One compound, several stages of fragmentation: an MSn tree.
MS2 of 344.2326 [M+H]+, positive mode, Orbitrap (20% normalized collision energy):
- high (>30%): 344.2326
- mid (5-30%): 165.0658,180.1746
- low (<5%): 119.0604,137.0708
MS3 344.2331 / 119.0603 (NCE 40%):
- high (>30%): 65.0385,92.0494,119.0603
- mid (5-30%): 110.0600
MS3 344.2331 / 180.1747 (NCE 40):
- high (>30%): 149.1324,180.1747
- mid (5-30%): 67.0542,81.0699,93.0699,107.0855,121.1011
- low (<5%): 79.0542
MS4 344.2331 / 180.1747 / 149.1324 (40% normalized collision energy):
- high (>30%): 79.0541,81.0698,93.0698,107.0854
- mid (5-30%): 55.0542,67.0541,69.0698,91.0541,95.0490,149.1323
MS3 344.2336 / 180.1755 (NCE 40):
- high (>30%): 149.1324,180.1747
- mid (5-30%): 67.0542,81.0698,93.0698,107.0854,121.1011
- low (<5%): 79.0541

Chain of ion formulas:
C20H30N3O2+, minus C13H23NO2 gives C7H7N2+
C20H30N3O2+, minus C8H8N2O2 gives C12H22N+, minus CH5N gives C11H17+
1. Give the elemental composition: C20H29N3O2
2. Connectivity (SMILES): C1C2CC3CC(C2)CC1(CN(C)C(=O)c1cn[nH]c1C1CCOC1)C3
